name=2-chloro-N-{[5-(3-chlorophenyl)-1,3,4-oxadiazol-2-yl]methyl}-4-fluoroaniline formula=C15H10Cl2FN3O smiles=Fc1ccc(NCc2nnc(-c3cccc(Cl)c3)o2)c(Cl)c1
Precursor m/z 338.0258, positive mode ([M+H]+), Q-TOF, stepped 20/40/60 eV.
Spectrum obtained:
big peaks at m/z 158.0173.
mid-size peaks at m/z 181.0168 / 111.0002 / 95.0298 / 138.9965.
small peaks at m/z 123.0466 / 122.0407 / 75.0237.
CCS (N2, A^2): 177.9
